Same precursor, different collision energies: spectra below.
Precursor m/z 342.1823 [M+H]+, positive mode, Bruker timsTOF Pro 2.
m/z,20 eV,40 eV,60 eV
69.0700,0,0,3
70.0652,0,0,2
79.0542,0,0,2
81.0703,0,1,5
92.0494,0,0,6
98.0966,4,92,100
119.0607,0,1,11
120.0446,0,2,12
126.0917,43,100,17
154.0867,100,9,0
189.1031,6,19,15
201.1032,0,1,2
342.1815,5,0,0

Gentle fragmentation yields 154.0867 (C8H12NO2+) as the main ion, while stronger fragmentation makes 98.0966 (C6H12N+) the main ion.
Q: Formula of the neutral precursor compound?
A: C19H23N3O3
Q: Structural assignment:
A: Cc1nc(-c2ccc(NC(=O)CN3CCCCCC3=O)cc2)oc1C
